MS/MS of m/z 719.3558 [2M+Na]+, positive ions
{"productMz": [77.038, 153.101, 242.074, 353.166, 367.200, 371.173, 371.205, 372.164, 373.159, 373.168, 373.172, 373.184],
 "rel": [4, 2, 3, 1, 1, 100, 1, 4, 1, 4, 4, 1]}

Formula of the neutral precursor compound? C14H28N4O4S. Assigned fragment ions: 77.038 C6H5+. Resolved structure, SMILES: C1CC(CNC(=O)N(CC)CC(=O)NCC)CCN1S(C)(=O)=O. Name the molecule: N-ethyl-2-[ethyl({[(1-methanesulfonylpiperidin-4-yl)methyl]carbamoyl})amino]acetamide. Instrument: Bruker timsTOF Pro 2. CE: 20/40/60 eV combined.
